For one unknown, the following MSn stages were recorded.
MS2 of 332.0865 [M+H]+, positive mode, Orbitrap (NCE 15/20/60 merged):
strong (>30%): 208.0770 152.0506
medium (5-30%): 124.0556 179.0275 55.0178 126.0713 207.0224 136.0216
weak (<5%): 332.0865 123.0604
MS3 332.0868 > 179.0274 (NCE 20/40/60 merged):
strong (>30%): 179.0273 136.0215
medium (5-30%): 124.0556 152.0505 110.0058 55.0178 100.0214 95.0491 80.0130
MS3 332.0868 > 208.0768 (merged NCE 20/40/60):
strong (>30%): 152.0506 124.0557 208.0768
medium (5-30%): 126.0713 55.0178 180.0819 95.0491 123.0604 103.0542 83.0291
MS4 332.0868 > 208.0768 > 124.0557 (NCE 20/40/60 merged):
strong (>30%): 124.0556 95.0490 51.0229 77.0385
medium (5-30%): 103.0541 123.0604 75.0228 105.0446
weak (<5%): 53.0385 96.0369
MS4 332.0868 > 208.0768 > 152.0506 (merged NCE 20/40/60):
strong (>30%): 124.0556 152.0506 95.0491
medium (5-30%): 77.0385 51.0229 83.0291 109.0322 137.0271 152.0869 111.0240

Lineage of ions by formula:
C16H15FN3O2S+ -(C8H8FNO)-> C8H7N2OS+
{"formula": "C16H14FN3O2S", "smiles": "CN(C(=O)CCc1nc(-c2cccs2)no1)c1ccccc1F"}
